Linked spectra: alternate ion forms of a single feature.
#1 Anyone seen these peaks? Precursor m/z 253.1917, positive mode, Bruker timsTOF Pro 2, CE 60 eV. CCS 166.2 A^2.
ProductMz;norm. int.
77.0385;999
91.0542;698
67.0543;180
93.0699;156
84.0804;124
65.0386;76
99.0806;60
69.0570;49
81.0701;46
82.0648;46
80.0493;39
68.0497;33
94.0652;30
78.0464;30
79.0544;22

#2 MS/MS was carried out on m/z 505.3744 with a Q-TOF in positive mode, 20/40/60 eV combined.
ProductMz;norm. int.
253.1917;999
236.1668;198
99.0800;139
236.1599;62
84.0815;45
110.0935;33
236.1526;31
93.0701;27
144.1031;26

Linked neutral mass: 252.1844 from 253.1917 as [M+H]+; 252.1836 from 505.3744 as [2M+H]+
Formula	C14H24N2O2
Fragments	from the [M+H]+ precursor, 93.0699 C7H9+; 91.0542 C7H7+; 84.0804 C5H10N+; 77.0385 C6H5+; 67.0543 C5H7+
Smiles	CC1CC(C)C(C(=O)NC2CC3CCC(C2)N3)O1
